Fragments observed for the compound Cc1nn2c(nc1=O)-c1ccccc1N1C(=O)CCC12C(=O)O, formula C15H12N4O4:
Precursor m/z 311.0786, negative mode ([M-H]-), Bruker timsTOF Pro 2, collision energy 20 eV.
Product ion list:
MAJOR (>30%): 198.0668 226.0618
MODERATE (5-30%): 211.0872 214.0619 267.0882
MINOR (<5%): 185.0363 186.0670 197.0714 224.0824 240.0773
Collision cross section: 168.8
